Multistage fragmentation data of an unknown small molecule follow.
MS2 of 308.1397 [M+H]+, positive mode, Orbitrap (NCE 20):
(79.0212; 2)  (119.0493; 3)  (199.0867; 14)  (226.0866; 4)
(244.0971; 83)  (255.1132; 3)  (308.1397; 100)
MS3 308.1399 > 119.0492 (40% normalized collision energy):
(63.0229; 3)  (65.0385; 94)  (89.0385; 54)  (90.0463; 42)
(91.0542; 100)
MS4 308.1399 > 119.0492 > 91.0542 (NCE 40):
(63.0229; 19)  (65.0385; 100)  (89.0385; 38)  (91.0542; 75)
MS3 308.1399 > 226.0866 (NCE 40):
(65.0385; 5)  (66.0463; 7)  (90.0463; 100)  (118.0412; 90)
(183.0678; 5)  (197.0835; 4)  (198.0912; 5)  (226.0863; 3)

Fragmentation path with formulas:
C18H18N3O2+ -(C10H11N3O)-> C8H7O+ -(CO)-> C7H7+
C18H18N3O2+ -(C4H6N2)-> C14H12NO2+
1. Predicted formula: C18H17N3O2
2. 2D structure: Cc1ccc(OCc2cccc(C(=O)N3CC(C#N)C3)c2)cn1
